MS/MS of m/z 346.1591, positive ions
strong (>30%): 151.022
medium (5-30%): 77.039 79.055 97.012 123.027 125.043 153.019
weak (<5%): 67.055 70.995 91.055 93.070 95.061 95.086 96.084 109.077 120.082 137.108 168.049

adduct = [M+H]+
formula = C18H23N3O2S
fragments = 151.022 C8H7OS+; 123.027 C7H7S+; 97.012 C5H5S+
rdbe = 9
smiles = Cc1nc(C2(NC(=O)c3cc4c(s3)CCC4)CCCCCC2)no1
name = N-[1-(5-methyl-1,2,4-oxadiazol-3-yl)cycloheptyl]-4H,5H,6H-cyclopenta[b]thiophene-2-carboxamide
instrument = Bruker timsTOF Pro 2
collision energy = 60 eV
ccs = 183.9
